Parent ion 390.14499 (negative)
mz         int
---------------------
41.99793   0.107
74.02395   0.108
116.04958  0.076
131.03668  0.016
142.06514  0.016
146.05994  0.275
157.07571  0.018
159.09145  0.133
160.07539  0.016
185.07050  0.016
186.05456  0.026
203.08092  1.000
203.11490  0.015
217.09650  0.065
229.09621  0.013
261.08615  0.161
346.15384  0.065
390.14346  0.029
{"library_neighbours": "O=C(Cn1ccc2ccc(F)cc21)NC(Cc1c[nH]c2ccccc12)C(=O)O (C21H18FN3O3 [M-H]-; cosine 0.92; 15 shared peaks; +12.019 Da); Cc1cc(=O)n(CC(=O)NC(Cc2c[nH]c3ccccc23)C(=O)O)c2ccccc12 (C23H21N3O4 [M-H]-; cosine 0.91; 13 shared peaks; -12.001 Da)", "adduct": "[M-H]-", "formula": "C22H21N3O4", "diagnostic_ions": "74.02395 = glycinate, 41.99793 = cyanate", "rdbe": "14", "class": "Carboxylic acids and derivatives", "smiles": "COc1ccc2c(ccn2CC(=O)NC(Cc2c[nH]c3ccccc23)C(=O)O)c1", "instrument": "Orbitrap ID-X", "collision_energy": "NCE 30%"}
